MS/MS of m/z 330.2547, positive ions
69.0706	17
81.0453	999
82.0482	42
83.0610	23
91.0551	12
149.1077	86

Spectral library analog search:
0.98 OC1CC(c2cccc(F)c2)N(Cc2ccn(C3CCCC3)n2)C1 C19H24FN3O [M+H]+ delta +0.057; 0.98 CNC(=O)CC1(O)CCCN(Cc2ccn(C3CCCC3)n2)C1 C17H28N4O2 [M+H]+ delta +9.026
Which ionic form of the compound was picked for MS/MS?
[M+H]+
Formula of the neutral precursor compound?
C20H31N3O
Deduce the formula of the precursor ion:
C20H32N3O+
Structure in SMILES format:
c1cn(C2CCCC2)nc1CN1CC2(CCC2)C1C1CCOCC1
Which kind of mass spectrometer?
Bruker timsTOF Pro 2
Which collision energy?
60 eV
Collision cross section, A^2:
185.1
